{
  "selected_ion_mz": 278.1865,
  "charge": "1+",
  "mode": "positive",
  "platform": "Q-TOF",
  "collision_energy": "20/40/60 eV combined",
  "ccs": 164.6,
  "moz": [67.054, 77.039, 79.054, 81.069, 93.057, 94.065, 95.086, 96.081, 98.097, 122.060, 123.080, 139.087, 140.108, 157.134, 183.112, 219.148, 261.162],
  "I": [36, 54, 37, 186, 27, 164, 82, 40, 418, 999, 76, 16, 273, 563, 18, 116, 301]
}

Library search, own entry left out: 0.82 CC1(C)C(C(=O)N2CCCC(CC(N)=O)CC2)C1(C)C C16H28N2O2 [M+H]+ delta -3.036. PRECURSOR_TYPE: [M+H]+. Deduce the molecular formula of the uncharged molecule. C15H23N3O2. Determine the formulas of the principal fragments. 261.162 C15H21N2O2+, 219.148 C13H19N2O+, 157.134 C8H17N2O+, 140.108 C8H14NO+, 122.060 C7H8NO+, 98.097 C6H12N+, 94.065 C6H8N+, 81.069 C6H9+. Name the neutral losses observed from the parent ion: H3N (ammonia) to 261.162. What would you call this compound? N-[1-(carbamoylmethyl)cyclohexyl]-3,5-dimethyl-1H-pyrrole-2-carboxamide. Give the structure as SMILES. Cc1cc(C)c(C(=O)NC2(CC(N)=O)CCCCC2)[nH]1.
